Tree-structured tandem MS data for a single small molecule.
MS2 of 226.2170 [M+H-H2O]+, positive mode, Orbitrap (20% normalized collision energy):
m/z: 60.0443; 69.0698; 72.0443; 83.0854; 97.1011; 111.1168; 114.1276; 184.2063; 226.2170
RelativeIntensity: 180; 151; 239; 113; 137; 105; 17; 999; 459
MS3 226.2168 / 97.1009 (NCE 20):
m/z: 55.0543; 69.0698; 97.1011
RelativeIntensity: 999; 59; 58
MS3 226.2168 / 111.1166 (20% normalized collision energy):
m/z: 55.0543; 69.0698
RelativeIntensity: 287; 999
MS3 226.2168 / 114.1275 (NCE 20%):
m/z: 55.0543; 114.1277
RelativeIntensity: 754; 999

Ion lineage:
C14H28NO+, minus C7H15NO gives C7H13+
C14H28NO+, minus C6H13NO gives C8H15+
C14H28NO+, minus C7H12O gives C7H16N+
formula: C14H29NO2
class: Alcohols and polyols
smiles: CC(=O)NCCCCCCCCCC(C)(C)O
name: N-(10-hydroxy-10-methylundecyl)acetamide
